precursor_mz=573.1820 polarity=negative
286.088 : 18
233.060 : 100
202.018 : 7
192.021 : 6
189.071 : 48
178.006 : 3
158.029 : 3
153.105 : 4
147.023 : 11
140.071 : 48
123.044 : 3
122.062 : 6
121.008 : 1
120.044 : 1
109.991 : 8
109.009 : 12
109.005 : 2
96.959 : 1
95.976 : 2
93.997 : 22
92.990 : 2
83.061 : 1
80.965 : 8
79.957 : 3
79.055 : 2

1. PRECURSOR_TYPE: [2M-H]-
2. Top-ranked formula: C11H17N3O4S
3. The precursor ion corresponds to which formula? C22H33N6O8S2-
4. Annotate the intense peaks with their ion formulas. 233.060 C8H13N2O4S-, 202.018 C7H8NO4S-, 189.071 C7H13N2O2S-, 147.023 C4H7N2O2S-, 140.071 C7H10NO2-, 122.062 C7H8NO-, 93.997 CH4NO2S-, 79.957 O3S-
5. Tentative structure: CC1C2CN(S(=O)(=O)N(C)CCC#N)C1(C(=O)O)C2
6. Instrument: Bruker timsTOF Pro 2
7. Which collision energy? 60 eV
8. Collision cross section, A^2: 224.9
